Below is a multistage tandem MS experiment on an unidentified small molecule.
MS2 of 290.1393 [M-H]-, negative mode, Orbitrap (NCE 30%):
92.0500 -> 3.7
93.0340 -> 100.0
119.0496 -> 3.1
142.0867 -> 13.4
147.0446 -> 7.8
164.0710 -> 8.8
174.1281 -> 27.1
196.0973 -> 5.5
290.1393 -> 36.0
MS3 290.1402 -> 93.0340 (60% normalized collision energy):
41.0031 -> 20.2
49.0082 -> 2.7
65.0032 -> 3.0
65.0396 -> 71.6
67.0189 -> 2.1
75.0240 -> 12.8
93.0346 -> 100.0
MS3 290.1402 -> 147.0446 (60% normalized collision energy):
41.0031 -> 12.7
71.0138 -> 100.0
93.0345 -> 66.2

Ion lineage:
C16H20NO4- -(C10H15NO3)-> C6H5O-
C16H20NO4- -(C7H13NO2)-> C9H7O2-
Formula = C16H21NO4
Smiles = CC(Oc1ccccc1)C(=O)N1CCC(CC(=O)O)CC1
